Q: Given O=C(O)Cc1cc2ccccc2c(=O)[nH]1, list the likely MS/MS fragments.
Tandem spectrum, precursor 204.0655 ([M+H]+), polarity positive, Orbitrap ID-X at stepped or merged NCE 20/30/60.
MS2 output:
204.0652 13 C11H10NO3+
186.0547 3 C11H8NO2+
176.0704 8 C10H10NO2+
158.0597 100 C10H8NO+
131.0489 42
130.0650 8 C9H8N+
103.0540 37
